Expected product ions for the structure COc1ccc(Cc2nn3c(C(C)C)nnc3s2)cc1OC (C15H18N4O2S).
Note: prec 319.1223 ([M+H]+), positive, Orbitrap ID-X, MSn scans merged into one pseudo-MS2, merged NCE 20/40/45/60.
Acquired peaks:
51.0228 = 6; 65.0384 = 2; 77.0384 = 6 C6H5+; 78.0463 = 9 C6H6+; 79.0541 = 12 C6H7+; 80.0619 = 5 C6H8+; 89.0384 = 7 C7H5+; 90.0463 = 7 C7H6+; 91.0540 = 8 C7H7+; 95.0490 = 7 C6H7O+; 105.0333 = 14 C7H5O+; 106.0412 = 6 C7H6O+; 107.0490 = 42 C7H7O+; 108.0568 = 9 C7H8O+; 118.0412 = 2 C8H6O+; 135.0439 = 9 C8H7O2+; 151.0752 = 100 C9H11O2+; 162.0548 = 3; 177.0784 = 2; 319.1220 = 49 C15H19N4O2S+.
